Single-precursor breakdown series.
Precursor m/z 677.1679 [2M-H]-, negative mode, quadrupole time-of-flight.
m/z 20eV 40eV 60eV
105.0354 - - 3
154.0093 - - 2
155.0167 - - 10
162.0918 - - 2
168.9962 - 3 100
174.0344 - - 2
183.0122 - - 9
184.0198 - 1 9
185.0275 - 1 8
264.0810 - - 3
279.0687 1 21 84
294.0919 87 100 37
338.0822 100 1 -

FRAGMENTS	294.0919 C13H16N3O3S-; 168.9962 C7H5O3S-; 155.0167 C7H7O2S-
FORMULA	C14H17N3O5S
SMILES	CCn1cc(NS(=O)(=O)c2ccc(OC)c(CC(=O)O)c2)cn1
